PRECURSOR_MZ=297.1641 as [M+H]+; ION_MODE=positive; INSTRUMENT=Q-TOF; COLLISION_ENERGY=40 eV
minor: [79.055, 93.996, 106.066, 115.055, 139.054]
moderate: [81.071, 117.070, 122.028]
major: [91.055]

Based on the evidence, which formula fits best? C15H24N2O2S. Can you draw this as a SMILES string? S(=O)(=O)(NCC1(Cc2ccccc2)CCC1)N(C)CC.
